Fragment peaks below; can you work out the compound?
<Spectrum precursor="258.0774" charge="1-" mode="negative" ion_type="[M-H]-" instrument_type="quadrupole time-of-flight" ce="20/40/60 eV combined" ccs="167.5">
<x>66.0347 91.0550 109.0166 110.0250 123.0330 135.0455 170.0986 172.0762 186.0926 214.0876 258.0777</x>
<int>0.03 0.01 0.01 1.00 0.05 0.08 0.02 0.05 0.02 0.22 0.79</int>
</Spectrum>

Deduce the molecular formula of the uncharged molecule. C14H13NO4. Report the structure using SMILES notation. O=C(O)c1ccc(CCNC(=O)c2ccco2)cc1.
